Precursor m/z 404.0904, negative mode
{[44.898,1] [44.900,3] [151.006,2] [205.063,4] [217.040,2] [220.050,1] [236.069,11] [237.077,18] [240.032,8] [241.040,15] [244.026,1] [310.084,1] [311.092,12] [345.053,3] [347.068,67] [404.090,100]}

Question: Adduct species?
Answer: [M-H]-
Question: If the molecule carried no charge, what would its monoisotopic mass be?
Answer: 405.0993
Question: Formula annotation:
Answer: C21H16ClN5O2
Question: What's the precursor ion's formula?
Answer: C21H15ClN5O2-
Question: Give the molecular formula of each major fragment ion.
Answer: 347.068 C19H12ClN4O-; 345.053 C19H10ClN4O-; 311.092 C19H11N4O-; 237.077 C13H9N4O-
Question: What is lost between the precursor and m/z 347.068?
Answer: C2H3NO
Question: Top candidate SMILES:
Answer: c1cnc(C(=O)NC)cc1C(=O)c1ccc2nc(Nc3ccc(Cl)cc3)[nH]c2c1
Question: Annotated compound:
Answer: 4-{2-[(4-CHLOROPHENYL)AMINO]-1H-1,3-BENZODIAZOLE-5-CARBONYL}-N-METHYLPYRIDINE-2-CARBOXAMIDE
Question: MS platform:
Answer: Orbitrap ID-X
Question: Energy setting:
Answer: NCE 20/60 merged
